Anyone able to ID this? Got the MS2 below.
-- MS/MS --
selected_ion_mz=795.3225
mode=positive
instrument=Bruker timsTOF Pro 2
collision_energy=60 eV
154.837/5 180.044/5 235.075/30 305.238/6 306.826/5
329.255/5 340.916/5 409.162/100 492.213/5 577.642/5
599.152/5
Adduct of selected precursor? [2M+Na]+. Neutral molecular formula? C21H26N2O3S. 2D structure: CC(C)(CC(=O)N(Cc1cccnc1)C1CCS(=O)(=O)C1)c1ccccc1.
